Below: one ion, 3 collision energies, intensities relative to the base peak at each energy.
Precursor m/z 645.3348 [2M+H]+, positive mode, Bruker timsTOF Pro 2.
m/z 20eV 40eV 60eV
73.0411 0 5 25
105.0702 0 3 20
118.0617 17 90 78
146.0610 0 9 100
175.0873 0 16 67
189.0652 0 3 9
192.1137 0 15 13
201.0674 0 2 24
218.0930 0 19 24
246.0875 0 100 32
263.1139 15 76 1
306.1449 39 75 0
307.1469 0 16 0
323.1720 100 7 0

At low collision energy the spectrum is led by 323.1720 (C15H23N4O4+); at high energy, 146.0610 (C9H8NO+) takes over.
Question: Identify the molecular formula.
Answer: C15H22N4O4
Question: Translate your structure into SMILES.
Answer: N(C(=O)NCc1cccc(COC(C)C)c1)C(C(N)=O)C(N)=O
Question: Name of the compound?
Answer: 2-{[({3-[(propan-2-yloxy)methyl]phenyl}methyl)carbamoyl]amino}propanediamide
